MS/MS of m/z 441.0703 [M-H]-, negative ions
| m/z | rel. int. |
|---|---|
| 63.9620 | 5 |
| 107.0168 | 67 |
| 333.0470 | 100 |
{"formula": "C19H23ClN2O4S2", "fragments": "333.0470 C16H14ClN2O2S-, 107.0168 C3H7O2S-, 63.9620 O2S-", "groups": "aniline nitrogen; sulfonamide; benzene ring; aryl chloride", "smiles": "CCCS(=O)(=O)N1CCCc2cc(NS(=O)(=O)Cc3ccccc3Cl)ccc21", "instrument": "Orbitrap ID-X", "collision_energy": "NCE 20"}
